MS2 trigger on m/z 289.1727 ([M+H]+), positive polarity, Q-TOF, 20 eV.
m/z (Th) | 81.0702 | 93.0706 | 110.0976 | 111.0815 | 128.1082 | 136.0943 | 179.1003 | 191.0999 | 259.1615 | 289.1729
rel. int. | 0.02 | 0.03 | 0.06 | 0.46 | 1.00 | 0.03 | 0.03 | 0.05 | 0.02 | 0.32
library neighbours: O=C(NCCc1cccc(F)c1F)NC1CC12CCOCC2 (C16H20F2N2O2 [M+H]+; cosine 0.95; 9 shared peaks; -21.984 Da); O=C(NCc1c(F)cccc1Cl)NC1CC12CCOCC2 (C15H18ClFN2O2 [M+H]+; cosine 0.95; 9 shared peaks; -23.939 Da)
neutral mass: 288.1649
candidate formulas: C15H26FO2P (-0.1 ppm), C16H26ClFO (-0.7 ppm), C14H22F2N2O2 (+1.7 ppm); 14 CHNOPSFCl formulas within 10 ppm
formula: C14H22F2N2O2
fragments: 191.0999 C8H13F2N2O+; 179.1003 C7H13F2N2O+; 128.1082 C7H14NO+; 111.0815 C7H11O+; 110.0976 C7H12N+
smiles: O=C(NC1CCC(F)(F)CC1)NC1CC12CCOCC2
